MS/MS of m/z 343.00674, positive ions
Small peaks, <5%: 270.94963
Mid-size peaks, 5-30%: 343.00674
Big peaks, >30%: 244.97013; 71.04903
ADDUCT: [M+H]+
NEUTRAL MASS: 341.9997
CANDIDATE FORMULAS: C14H12Cl2N2O2S (-0.6 ppm), C9H8F6O5S (-0.6 ppm), C9H11FN2O7S2 (+0.9 ppm), C10H11ClO11 (+1.4 ppm), C8H7F5O9 (-4.6 ppm); 68 CHNOPSFCl formulas within 5 ppm
FORMULA: C14H12Cl2N2O2S
SMILES: O=C(Nc1nc(-c2ccc(Cl)cc2Cl)cs1)C1CCCO1
NAME: N-[4-(2,4-dichlorophenyl)-1,3-thiazol-2-yl]tetrahydro-2-furancarboxamide
INSTRUMENT: Orbitrap ID-X
COLLISION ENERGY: NCE 30%
